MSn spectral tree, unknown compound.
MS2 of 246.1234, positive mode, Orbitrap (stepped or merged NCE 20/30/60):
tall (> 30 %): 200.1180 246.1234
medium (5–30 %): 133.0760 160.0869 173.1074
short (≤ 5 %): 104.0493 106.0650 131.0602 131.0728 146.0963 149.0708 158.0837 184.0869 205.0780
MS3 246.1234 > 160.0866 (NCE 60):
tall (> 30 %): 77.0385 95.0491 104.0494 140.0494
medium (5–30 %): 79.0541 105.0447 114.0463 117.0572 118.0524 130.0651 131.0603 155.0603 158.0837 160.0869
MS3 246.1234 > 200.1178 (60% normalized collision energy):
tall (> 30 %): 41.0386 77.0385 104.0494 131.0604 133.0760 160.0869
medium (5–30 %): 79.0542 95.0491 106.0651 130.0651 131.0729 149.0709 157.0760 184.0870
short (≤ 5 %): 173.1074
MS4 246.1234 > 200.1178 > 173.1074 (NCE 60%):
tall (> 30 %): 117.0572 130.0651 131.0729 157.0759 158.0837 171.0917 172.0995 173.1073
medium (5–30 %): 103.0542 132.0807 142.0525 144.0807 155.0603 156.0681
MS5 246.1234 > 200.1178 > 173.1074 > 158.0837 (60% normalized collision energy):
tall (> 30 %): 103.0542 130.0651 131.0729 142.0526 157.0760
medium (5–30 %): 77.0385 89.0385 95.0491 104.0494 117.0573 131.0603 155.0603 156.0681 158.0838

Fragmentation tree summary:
C13H16N3O2+ -(C4H6O2)-> C9H10N3+
C13H16N3O2+ -(CH2O2)-> C12H14N3+ -(CHN)-> C11H13N2+ -(CH3)-> C10H10N2+
{"adduct": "[M+H]+", "formula": "C13H15N3O2", "smiles": "Cc1cc(C)c2c(C3CC3)nn(CC(=O)O)c2n1"}
